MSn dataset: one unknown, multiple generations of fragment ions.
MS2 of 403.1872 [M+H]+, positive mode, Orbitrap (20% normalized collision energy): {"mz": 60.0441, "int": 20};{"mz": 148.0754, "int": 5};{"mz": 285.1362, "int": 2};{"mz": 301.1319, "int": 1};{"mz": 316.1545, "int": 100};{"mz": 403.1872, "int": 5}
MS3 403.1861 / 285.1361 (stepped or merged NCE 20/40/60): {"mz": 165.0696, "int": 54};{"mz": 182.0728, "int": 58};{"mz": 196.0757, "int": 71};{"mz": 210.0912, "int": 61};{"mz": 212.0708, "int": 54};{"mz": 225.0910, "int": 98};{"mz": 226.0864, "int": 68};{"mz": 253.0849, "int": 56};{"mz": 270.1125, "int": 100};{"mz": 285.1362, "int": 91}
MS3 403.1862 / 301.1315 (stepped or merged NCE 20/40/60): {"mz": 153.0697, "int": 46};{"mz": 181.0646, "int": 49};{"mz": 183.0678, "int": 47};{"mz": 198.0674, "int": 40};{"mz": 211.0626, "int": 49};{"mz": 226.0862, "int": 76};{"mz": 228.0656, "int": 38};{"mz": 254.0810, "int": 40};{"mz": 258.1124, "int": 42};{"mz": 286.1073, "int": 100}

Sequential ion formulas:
C21H27N2O6+, minus C4H8NO3 gives C17H19NO3+
- Candidate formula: C21H26N2O6
- What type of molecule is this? Phenylpropanoids and polyketides > Stilbenes
- Predicted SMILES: COc1ccc(C=Cc2cc(OC)c(OC)c(OC)c2)cc1NC(=O)C(N)CO
- Putative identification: Ombrabulin
